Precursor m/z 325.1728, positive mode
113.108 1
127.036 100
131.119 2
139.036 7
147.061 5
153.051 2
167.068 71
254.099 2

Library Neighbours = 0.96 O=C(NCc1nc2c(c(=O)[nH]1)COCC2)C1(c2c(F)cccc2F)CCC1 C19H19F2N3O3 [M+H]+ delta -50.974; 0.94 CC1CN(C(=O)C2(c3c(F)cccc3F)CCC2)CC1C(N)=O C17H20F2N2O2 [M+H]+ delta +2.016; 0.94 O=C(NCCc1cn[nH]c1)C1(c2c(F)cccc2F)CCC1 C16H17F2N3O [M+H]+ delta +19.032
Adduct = [M+H]+
Neutral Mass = 324.1649
Formula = C17H22F2N2O2
Precursor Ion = C17H23F2N2O2+
Fragments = 167.068 C10H9F2+, 139.036 C8H5F2+, 127.036 C7H5F2+
Groups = amide, alcohol, tertiary amine, benzene ring, piperazine, aryl fluoride
Name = 2-{4-[1-(2,6-difluorophenyl)cyclobutanecarbonyl]piperazin-1-yl}ethan-1-ol
Smiles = O=C(N1CCN(CCO)CC1)C1(c2c(F)cccc2F)CCC1
Instrument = Bruker timsTOF Pro 2
Collision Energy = 40 eV
Ccs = 174.0
